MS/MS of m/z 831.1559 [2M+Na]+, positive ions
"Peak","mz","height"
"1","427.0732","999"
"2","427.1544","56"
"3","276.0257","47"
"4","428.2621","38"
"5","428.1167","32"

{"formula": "C17H19F3N2O2S2", "smiles": "Cc1nc2c(s1)C(N(C)S(=O)(=O)c1ccc(C(F)(F)F)c(C)c1)CCC2", "instrument": "Bruker timsTOF Pro 2", "collision_energy": "20 eV", "ccs": "278.7"}
